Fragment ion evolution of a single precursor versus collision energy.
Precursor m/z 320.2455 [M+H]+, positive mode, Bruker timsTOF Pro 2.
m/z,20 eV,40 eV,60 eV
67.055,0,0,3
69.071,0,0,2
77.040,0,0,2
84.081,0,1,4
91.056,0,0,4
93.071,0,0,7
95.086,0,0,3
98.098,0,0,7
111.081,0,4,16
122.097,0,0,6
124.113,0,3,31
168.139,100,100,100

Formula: C17H29N5O
Smiles: n1(C2CCCCC2)nnnc1C(C)N1CCC2OCCCC2C1
